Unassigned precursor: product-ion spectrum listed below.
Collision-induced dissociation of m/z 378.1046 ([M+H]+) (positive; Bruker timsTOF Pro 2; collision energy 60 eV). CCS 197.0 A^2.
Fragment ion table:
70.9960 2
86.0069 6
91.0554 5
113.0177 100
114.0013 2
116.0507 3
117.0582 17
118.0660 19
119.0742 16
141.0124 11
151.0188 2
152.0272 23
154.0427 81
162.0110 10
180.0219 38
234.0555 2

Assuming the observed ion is [M+H]+, M is 378.1046 - 1.0073 = 377.0973 Da.
Of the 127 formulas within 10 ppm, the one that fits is C18H20ClN3O2S (+2.2 ppm, RDBE 10).
Fragment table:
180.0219 C7H6N3OS+, loss of C11H15ClO
154.0427 C6H8N3S+, loss of C12H13ClO2
152.0272 C6H6N3S+, loss of C12H15ClO2
141.0124 C5H5N2OS+, loss of C13H16ClNO
119.0742 C8H9N+, loss of C10H12ClN2O2S
118.0660 C8H8N+, loss of C10H13ClN2O2S
117.0582 C8H7N+, loss of C10H14ClN2O2S
Explained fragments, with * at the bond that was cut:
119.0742 *c1cccc2c1CCN2*
118.0660 *c1cccc2c1CCN2*
117.0582 *c1cccc2c1CCN2*
ID: CC(C)(C)C(=O)Nc1nc(CC(=O)N2CCc3c(Cl)cccc32)cs1  FORMULA: C18H20ClN3O2S
